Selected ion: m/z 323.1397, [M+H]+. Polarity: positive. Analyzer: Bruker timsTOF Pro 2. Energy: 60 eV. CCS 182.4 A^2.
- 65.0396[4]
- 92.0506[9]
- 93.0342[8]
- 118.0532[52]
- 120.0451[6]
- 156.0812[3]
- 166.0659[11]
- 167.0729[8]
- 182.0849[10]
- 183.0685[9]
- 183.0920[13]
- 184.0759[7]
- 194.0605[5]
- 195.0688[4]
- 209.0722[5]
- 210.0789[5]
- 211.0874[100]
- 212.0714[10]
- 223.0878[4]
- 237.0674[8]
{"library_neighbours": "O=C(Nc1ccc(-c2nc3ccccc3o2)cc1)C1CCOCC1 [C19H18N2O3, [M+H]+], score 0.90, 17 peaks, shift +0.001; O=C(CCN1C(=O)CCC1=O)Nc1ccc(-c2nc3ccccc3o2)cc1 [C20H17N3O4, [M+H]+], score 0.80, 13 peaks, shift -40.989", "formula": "C19H18N2O3", "fragments": "211.0874 C13H11N2O+, 183.0920 C12H11N2+, 182.0849 C12H10N2+, 166.0659 C12H8N+, 92.0506 C6H6N+", "groups": "amide; benzene ring", "smiles": "O=C(Nc1ccc(-c2nc3ccccc3o2)cc1)C1CCCOC1"}
